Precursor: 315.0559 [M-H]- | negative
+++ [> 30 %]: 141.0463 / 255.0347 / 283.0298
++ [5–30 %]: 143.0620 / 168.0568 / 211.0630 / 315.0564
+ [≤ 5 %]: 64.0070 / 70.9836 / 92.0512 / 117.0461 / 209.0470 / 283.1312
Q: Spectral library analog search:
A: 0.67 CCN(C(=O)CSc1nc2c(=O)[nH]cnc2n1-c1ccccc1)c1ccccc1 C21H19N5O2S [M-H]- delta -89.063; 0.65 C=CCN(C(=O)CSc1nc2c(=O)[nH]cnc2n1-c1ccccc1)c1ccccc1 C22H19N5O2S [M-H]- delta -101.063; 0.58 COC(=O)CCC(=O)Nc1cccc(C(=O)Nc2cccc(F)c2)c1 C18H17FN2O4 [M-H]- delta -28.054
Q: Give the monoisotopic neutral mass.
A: 316.0630
Q: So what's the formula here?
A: C14H12N4O3S
Q: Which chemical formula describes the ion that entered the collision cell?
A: C14H11N4O3S-
Q: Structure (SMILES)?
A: c1ccccc1-n1ncc2c(=O)[nH]c(SCC(=O)OC)nc21
Q: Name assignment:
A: methyl 2-({4-oxo-1-phenyl-1H,4H,5H-pyrazolo[3,4-d]pyrimidin-6-yl}sulfanyl)acetate
Q: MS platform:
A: Bruker timsTOF Pro 2
Q: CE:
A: stepped 20/40/60 eV
Q: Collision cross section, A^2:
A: 173.1
